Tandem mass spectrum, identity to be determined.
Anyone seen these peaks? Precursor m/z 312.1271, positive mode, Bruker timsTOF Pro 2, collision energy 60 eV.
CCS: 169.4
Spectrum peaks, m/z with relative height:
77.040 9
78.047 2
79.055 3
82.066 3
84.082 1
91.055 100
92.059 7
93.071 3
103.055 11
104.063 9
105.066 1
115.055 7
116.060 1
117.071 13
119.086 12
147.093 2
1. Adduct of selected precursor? [M+H]+
2. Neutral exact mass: 311.1191
3. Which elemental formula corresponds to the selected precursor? C15H22NO4S+
4. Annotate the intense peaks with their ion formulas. 119.086 C9H11+; 117.071 C9H9+; 91.055 C7H7+
5. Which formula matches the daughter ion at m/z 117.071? C9H9+
6. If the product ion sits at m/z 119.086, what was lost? C6H11NO4S
7. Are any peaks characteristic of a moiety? 91.055 = benzyl/tropylium, 77.040 = phenyl
8. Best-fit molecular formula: C15H21NO4S
9. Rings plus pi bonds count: 6
10. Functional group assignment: carboxylic acid, sulfonamide, benzene ring, piperidine
11. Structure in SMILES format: CC(C)c1ccc(S(=O)(=O)N2CCCC(C(=O)O)C2)cc1
